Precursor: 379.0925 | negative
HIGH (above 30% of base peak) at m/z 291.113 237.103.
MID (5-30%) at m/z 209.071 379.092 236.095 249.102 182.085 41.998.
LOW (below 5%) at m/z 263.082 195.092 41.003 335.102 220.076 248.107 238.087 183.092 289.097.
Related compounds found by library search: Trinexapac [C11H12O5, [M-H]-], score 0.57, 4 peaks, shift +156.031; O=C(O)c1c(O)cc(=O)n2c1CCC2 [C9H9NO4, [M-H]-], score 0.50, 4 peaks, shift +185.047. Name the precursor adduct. [M-H]-. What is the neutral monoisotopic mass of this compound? 380.1008. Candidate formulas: C15H25ClN2O3S2 (+0.7 ppm), C12H26ClFN2O4S2 (-2.3 ppm), C20H16N2O6 (-2.8 ppm), C9H26ClN6O2PS2 (+3.4 ppm); 83 CHNOPSFCl formulas within 5 ppm. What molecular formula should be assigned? C20H16N2O6. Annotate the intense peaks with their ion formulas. 291.113 C18H15N2O2-, 263.082 C16H11N2O2-, 249.102 C16H13N2O-, 237.103 C15H13N2O-, 209.071 C13H9N2O-, 182.085 C12H10N2-, 41.998 CNO-. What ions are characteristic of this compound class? 41.998 = cyanate. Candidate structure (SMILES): c1cc(-c2ccc(NC(=O)C=CC(=O)O)cc2)ccc1NC(=O)C=CC(=O)O. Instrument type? Orbitrap ID-X, MSn scans merged into one pseudo-MS2. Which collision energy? stepped or merged NCE 20/30/40/60.
